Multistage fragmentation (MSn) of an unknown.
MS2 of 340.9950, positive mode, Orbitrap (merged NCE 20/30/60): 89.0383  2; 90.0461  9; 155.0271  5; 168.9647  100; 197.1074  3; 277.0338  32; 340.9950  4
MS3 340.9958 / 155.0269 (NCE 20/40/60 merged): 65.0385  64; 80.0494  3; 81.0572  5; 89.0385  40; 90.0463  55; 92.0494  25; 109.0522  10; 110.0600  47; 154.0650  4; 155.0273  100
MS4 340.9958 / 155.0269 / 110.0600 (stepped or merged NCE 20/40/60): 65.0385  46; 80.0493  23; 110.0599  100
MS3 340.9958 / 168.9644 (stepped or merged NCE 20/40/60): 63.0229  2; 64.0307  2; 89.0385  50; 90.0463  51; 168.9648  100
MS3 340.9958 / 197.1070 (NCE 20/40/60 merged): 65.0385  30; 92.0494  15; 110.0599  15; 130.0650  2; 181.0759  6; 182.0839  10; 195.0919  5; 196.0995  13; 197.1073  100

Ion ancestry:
C13H14BrN2O2S+, minus C7H7BrO gives C6H7N2OS+
C13H14BrN2O2S+, minus C6H8N2O2S gives C7H6Br+
Which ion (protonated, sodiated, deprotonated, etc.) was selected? [M+H]+
Which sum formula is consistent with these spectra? C13H13BrN2O2S
Assigned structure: c1cc(Br)ccc1CS(=O)(=O)Nc1ccc(C)cn1
State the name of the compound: (4-bromophenyl)-N-(5-methyl-2-pyridinyl)methanesulfonamide
